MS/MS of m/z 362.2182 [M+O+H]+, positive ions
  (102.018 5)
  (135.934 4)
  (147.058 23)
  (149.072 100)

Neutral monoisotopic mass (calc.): 345.2165
Possible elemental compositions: C18H27N5O2 (-1.4 ppm), C12H29F2N5O4 (-8.0 ppm), C15H30F3NO4 (+9.6 ppm); 18 CHNOPSFCl formulas within 10 ppm
Based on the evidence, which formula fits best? C18H27N5O2
What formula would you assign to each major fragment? 149.072 C8H9N2O+
2D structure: CN1CCN(CC2CN(C(=O)c3cc(O)nc4c3CCCN4)C2)CC1
MS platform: Bruker timsTOF Pro 2
CE: 60 eV
Collision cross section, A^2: 192.0
